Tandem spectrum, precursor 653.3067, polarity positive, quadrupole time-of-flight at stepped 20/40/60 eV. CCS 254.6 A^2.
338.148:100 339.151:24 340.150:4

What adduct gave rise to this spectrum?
[2M+Na]+
Which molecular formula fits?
C17H21N3O3
